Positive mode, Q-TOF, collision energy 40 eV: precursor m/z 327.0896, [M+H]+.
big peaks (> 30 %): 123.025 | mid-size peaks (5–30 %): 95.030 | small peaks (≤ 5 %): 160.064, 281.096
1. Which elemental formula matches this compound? C16H11FN4O3
2. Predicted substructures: amide; nitro; benzene ring; pyrazole; aryl fluoride
3. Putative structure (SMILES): O=C(Nc1ccnn1-c1ccc([N+](=O)[O-])cc1)c1ccccc1F
